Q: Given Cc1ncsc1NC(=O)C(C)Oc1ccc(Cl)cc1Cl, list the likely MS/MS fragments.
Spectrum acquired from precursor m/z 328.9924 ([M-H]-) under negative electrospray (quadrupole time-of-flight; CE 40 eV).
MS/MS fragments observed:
113.0177 5
124.9797 9
160.9564 100
167.0280 10
Ion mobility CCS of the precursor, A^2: 173.4
